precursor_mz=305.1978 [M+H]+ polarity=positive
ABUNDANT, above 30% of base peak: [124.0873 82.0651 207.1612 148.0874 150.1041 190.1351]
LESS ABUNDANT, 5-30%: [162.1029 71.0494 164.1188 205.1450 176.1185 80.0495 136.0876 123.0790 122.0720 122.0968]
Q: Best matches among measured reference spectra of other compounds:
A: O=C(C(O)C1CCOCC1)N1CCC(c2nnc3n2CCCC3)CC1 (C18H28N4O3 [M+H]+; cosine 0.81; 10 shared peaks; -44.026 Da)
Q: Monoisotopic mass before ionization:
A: 304.1899
Q: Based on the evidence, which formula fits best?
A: C16H24N4O2
Q: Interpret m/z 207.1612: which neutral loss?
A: C5H6O2
Q: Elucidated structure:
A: COC1CC1C(=O)N1CCC(c2nnc3n2CCCC3)CC1
Q: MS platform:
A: Bruker timsTOF Pro 2
Q: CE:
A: 60 eV
Q: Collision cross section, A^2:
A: 170.6
